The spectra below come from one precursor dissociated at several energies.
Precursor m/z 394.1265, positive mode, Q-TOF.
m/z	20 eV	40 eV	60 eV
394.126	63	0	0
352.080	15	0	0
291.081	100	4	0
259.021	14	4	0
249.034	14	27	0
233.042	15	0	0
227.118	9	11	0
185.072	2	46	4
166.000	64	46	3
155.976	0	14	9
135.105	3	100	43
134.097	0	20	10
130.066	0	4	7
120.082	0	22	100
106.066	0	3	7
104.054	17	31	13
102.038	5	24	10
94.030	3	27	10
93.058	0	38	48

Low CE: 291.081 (C14H15N2O3S+) most intense. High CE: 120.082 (C8H10N+) most intense.
1. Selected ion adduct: [M+H]+
2. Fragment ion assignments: 352.080 C15H18N3O3S2+; 291.081 C14H15N2O3S+; 249.034 C11H9N2O3S+; 227.118 C14H15N2O+; 185.072 C11H9N2O+; 166.000 C4H8NO2S2+; 155.976 C5H2NO3S+; 135.105 C9H13N+
3. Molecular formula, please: C18H23N3O3S2
4. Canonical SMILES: CC(C)c1ccccc1NC(=O)c1cc(S(=O)(=O)N2CCSCC2)c[nH]1
